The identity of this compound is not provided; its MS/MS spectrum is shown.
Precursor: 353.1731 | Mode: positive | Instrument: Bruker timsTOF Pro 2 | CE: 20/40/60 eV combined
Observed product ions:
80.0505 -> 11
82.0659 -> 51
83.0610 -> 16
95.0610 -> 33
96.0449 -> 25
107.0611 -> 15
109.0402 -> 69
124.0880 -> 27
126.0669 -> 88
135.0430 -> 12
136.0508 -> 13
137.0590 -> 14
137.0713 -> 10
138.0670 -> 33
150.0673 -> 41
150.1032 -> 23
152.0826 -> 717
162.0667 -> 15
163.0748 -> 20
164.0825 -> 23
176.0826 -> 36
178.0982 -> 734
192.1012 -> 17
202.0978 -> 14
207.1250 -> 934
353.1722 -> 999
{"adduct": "[M+H]+", "neutral_mass": "352.1648", "precursor_ion": "C18H21N6O2+", "fragments": "207.1250 C10H15N4O+; 178.0982 C9H12N3O+; 152.0826 C7H10N3O+; 126.0669 C5H8N3O+; 109.0402 C5H5N2O+", "formula": "C18H20N6O2", "rdbe": "12", "groups": "methoxy, tertiary amine, aniline nitrogen, benzene ring, piperazine, pyrimidine", "smiles": "COc1ccnc(N2CCN(Cc3nc4ccccc4c(=O)[nH]3)CC2)n1"}
